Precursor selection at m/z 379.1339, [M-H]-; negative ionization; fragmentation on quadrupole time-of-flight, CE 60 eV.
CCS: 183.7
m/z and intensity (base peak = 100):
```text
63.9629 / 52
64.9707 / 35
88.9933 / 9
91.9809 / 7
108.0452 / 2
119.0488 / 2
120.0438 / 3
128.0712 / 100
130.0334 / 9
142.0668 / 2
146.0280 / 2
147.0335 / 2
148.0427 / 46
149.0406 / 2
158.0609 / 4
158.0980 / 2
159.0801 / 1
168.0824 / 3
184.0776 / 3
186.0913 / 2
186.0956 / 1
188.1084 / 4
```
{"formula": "C18H24N2O5S", "smiles": "O=C(O)C1CCCN(S(=O)(=O)C2CCCN(C(=O)c3ccccc3)C2)C1"}
